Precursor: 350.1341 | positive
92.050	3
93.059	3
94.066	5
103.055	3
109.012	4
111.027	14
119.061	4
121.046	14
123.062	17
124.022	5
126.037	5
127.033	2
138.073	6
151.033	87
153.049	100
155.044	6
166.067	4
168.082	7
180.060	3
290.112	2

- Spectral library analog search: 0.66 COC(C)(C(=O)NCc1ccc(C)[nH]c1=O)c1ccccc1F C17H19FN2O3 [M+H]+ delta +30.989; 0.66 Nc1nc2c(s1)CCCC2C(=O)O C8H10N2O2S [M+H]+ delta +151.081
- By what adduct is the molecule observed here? [M+H]+
- Give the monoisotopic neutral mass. 349.1260
- Possible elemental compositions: C17H20FN3O2S (+2.3 ppm), C14H24ClF4NS (+4.0 ppm), C17H15N7O2 (-5.4 ppm), C17H17F2N3O3 (+8.7 ppm), C16H28ClNOS2 (-9.3 ppm); 76 CHNOPSFCl formulas within 10 ppm
- So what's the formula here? C17H20FN3O2S
- Moieties: amide, methoxy, benzene ring, thiazole, aryl fluoride
- Structure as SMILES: COC(C)(C(=O)NC1CCc2nc(N)sc2C1)c1ccccc1F
- Identified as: N-[(6S)-2-amino-4,5,6,7-tetrahydro-1,3-benzothiazol-6-yl]-2-(2-fluorophenyl)-2-methoxypropanamide
- MS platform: Bruker timsTOF Pro 2
- Energy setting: 40 eV
- Collision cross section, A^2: 181.7
